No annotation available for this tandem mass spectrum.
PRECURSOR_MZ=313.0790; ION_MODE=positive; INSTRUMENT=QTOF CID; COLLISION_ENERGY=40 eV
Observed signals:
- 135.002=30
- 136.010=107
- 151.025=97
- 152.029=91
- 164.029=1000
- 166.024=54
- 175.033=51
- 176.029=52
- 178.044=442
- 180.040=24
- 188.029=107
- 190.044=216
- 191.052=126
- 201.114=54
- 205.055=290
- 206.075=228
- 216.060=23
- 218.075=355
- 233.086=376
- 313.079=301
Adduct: [M+H]+
Neutral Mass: 312.0715
Precursor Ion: C12H17N4O2S2+
Fragments: 233.086 C11H13N4S+, 218.075 C11H12N3S+, 206.075 C10H12N3S+, 205.055 C9H9N4S+, 190.044 C9H8N3S+, 188.029 C9H6N3S+, 178.044 C8H8N3S+, 164.029 C7H6N3S+
Formula: C12H16N4O2S2
Rdbe: 7
Groups: sulfonamide; piperidine; thiophene; pyrimidine
Smiles: c12ccsc1ncnc2N1CCC(NS(C)(=O)=O)CC1
Name: N-(1-{thieno[2,3-d]pyrimidin-4-yl}piperidin-4-yl)methanesulfonamide
